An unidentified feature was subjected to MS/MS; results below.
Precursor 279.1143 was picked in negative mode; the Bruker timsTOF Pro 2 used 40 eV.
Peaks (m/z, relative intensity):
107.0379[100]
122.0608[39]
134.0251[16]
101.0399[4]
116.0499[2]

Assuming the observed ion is [M-H]-, M is 279.1143 + 1.0073 = 280.1216 Da.
Within 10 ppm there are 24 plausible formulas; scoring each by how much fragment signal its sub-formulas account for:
C17H16N2O2 +1.4 ppm, 99%
C14H17FN2O3 -2.7 ppm, 99%
C7H17FN8OS -5.1 ppm, 99%
Coverage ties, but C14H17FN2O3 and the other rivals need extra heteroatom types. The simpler C17H16N2O2 is right (+1.4 ppm; RDBE 11).
Interpretation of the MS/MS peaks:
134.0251 C7H4NO2-, loss of C10H11N
122.0608 C7H8NO-, loss of C10H7NO
107.0379 C6H5NO-, loss of C11H10NO
101.0399 C8H5-, loss of C9H10N2O2
Substructure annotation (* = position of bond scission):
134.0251 *Oc1cccc(NC(*)=O)c1
122.0608 *Nc1cccc(OC)c1
107.0379 *Nc1cccc(O*)c1
101.0399 *c1cccc(C#C)c1
What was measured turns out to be C#Cc1cccc(NCC(=O)Nc2cccc(OC)c2)c1, i.e. C17H16N2O2.
